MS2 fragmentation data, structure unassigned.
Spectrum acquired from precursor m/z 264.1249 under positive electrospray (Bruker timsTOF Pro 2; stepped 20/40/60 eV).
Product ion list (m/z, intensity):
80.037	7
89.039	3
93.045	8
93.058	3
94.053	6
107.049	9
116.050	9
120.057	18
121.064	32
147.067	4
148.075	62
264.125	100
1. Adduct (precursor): [M+H]+
2. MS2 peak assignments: 148.075 C7H8N4+; 147.067 C7H7N4+; 120.057 C6H6N3+; 116.050 C8H6N+; 89.039 C7H5+
3. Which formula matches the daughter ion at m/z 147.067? C7H7N4+
4. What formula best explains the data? C15H13N5
5. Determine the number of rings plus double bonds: 12
6. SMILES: Cc1n[nH]c2ncc(NCc3cccc(C#N)c3)cc12
